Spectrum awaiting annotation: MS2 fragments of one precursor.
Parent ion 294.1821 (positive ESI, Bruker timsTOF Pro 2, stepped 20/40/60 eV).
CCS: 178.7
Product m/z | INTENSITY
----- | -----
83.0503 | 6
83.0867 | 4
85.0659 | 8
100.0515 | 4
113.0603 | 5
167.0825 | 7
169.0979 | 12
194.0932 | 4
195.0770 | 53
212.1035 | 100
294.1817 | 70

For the [M+H]+ case the neutral comes to 294.1821 - 1.0073 = 293.1748 Da.
Filtering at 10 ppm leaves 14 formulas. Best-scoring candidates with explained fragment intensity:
C8H23N9OS +0.7 ppm, 100%
C13H28NO4P -2.6 ppm, 100%
C15H23N3O3 +3.0 ppm, 100%
C10H24ClN7O +5.9 ppm, 100%
Tie-break: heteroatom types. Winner C15H23N3O3 (+3.0 ppm, RDBE 6); runner-up C8H23N9OS needs more element kinds.
Interpretation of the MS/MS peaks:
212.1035 C9H14N3O3+, loss of C6H10
195.0770 C9H11N2O3+, loss of C6H13N
194.0932 C9H12N3O2+, loss of C6H12O
169.0979 C8H13N2O2+, loss of C7H11NO
167.0825 C8H11N2O2+, loss of C7H13NO
100.0515 C3H6N3O+, loss of C12H18O2
85.0659 C5H9O+, loss of C10H15N3O2
83.0867 C6H11+, loss of C9H13N3O3
83.0503 C5H7O+, loss of C10H17N3O2
Verdict: O=C(Cc1noc(C2CCOCC2)n1)NC1CCCCC1 (formula C15H23N3O3).
